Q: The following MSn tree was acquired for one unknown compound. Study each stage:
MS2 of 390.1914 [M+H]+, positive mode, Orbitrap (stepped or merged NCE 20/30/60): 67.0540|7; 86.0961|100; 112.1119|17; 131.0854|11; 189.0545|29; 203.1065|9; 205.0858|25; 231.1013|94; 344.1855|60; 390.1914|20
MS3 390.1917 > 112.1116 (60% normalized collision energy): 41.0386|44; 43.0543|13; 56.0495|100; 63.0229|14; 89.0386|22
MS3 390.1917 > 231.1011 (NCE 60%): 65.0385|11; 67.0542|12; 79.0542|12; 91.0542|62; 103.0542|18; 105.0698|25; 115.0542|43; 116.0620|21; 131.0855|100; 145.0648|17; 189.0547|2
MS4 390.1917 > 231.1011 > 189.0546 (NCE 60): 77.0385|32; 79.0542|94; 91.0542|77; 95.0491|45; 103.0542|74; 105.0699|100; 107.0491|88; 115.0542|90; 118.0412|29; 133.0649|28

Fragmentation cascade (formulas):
C21H28NO6+ -(C14H14O6)-> C7H14N+
C21H28NO6+ -(C7H13NO3)-> C14H15O3+ -(C3H6)-> C11H9O3+
Q: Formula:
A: C21H27NO6
Q: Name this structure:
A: (2S)-4-methyl-2-(2-((2-oxo-4-propyl-2H-chromen-7-yl)oxy)propanamido)pentanoic acid
Q: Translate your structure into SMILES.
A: C(=O)(O)C(CC(C)C)NC(=O)C(C)Oc1ccc2c(CCC)cc(=O)oc2c1
